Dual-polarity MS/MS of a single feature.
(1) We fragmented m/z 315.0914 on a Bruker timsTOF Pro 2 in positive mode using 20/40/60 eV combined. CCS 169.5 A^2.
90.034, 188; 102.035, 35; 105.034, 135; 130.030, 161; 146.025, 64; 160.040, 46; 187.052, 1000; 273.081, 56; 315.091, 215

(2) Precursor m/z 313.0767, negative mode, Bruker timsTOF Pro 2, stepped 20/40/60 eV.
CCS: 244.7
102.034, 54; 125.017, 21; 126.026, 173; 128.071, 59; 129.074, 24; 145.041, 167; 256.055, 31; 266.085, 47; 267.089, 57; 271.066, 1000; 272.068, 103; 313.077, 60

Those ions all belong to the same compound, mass 314.0841 from 315.0914 as [M+H]+; 314.0840 from 313.0767 as [M-H]-.
- Proposed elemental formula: C15H14N4O2S
- Major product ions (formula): from the [M+H]+ precursor, 273.081 C13H13N4OS+; 187.052 C10H7N2O2+; 130.030 C8H4NO+; 105.034 C7H5O+; 90.034 C6H4N+
- SMILES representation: C(=O)(Nc1nc(C)c(C)s1)c1ccccc1-c1nnc(C)o1
